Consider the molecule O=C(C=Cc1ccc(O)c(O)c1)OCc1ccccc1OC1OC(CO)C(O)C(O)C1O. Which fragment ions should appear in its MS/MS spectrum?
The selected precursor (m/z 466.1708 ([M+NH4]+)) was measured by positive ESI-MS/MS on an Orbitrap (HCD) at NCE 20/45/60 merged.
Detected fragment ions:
strong (>30%): 107.049 [C7H7O+] 177.055 [C10H9O3+]
medium (5-30%): 193.050 [C10H9O4+] 79.054 [C6H7+] 133.065 [C9H9O+]
weak (<5%): 269.082 [C16H13O4+] 163.039 [C9H7O3+] 149.059 [C9H9O2+] 131.049 [C9H7O+]
